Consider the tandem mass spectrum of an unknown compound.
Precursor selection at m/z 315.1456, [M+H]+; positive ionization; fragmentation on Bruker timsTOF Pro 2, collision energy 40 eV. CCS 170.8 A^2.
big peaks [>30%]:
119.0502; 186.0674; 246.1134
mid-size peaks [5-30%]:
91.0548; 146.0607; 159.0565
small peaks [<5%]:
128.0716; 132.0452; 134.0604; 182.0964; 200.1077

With [M+H]+ as the ion type, we get M = 315.1456 - 1.0073 = 314.1383.
My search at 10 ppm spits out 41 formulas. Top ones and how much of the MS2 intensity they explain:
C16H18N4O3 +1.4 ppm, 100%
C13H19FN4O4 -2.3 ppm, 100%
C10H19N8O2P +4.7 ppm, 100%
C9H15FN10O2 +6.3 ppm, 100%
Candidate C16H18N4O3 preferred (+1.4 ppm, RDBE 10); candidates such as C13H19FN4O4 achieve the same coverage only with more heteroatom kinds.
Fragment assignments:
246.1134 C14H16NO3+, loss of C2H3N3
186.0674 C10H8N3O+, loss of C6H11NO2
146.0607 C9H8NO+, loss of C7H11N3O2
119.0502 C8H7O+, loss of C8H12N4O2
91.0548 C7H7+, loss of C9H12N4O3; benzyl/tropylium
Which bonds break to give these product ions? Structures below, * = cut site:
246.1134 *Cc1ccccc1C(=O)N1CCC(C)(C(=O)O)C1
186.0674 *C(=O)c1ccccc1Cn1cncn1
119.0502 *Cc1ccccc1C(*)=O
91.0548 *Cc1ccccc1*
Spectrum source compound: CC1(C(=O)O)CCN(C(=O)c2ccccc2Cn2cncn2)C1, C16H18N4O3.
